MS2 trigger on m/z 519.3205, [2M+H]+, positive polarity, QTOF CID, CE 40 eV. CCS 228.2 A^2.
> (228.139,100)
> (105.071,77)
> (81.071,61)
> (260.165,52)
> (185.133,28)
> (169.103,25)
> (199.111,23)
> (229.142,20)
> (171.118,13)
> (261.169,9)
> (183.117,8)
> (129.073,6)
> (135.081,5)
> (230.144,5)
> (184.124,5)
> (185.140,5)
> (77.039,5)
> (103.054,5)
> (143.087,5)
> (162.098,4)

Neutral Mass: 259.1572
Formula: C16H21NO2
Fragments: 260.165 C16H22NO2+; 228.139 C15H18NO+; 199.111 C14H15O+; 135.081 C9H11O+; 105.071 C8H9+; 103.054 C8H7+; 81.071 C6H9+; 77.039 C6H5+
Groups: amide; methoxy; benzene ring
Smiles: COCc1cccc(CNC(=O)CC2C=CCC2)c1
